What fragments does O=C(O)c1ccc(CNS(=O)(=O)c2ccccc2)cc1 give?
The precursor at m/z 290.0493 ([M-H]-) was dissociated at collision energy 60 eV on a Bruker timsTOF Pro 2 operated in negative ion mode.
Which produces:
>30% at m/z 156.013 [C6H6NO2S-] 92.051.
5-30% at m/z 79.982 [H2NO2S-] 78.974 [HNO2S-].
<5% at m/z 93.034 [C6H5O-] 63.963 [O2S-].
CCS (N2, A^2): 166.0
